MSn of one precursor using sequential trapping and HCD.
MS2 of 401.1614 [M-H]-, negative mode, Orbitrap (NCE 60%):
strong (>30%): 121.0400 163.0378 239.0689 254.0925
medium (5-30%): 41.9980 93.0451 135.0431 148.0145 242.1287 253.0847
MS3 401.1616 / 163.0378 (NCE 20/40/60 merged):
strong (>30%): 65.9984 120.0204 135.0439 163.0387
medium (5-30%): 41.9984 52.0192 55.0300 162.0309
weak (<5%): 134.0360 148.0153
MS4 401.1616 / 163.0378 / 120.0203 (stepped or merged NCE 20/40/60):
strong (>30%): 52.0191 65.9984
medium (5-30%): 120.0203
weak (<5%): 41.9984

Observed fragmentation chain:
C23H21N4O3-, minus C16H16NO gives C7H5N3O2-, minus C2H3O gives C5H2N3O-
Formula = C23H22N4O3
Smiles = CC(NC(=O)c1cn(C)c2c(=O)n(Cc3ccccc3)c(=O)[nH]c12)c1ccccc1
